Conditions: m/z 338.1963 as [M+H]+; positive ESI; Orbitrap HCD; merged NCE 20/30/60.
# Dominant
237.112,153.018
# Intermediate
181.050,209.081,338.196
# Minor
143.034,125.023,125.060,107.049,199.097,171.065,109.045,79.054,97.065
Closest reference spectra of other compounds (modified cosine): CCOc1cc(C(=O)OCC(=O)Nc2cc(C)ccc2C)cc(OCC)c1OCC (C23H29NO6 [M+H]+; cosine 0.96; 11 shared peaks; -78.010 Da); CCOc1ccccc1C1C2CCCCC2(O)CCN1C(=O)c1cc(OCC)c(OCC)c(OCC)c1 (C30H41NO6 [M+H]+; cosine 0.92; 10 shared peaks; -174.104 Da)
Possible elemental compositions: C18H27NO5 (+0.3 ppm), C15H28FNO6 (-3.1 ppm), C11H24F5N5O (-3.2 ppm), C19H28FNOS (+4.3 ppm); 13 CHNOPSFCl formulas within 5 ppm
Molecular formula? C18H27NO5
Ion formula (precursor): C18H28NO5+
Assign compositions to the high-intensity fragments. 237.112 C13H17O4+; 209.081 C11H13O4+
DBE: 6
Which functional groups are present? amide, benzene ring
Suggested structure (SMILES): CCOc1cc(C(=O)NCC2CCCO2)cc(OCC)c1OCC
